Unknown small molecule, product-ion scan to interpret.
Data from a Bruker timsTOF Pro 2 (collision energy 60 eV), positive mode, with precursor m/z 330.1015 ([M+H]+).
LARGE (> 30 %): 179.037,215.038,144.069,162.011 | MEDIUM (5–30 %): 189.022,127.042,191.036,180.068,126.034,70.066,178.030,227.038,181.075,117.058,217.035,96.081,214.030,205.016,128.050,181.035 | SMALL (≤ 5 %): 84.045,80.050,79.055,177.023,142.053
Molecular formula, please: C17H16ClN3O2
Suggested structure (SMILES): c1ccc2c(Cl)ccc(NC(=O)C3CC(=O)N(C4CC4)C3)c2n1
